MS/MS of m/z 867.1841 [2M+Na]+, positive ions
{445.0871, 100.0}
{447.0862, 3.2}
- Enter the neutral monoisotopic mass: 422.0970
- State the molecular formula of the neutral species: C19H22N2O5S2
- Looking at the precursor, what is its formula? C38H44N4NaO10S4+
- Instrument: Bruker timsTOF Pro 2
- Collision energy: 20/40/60 eV combined
- CCS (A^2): 270.4
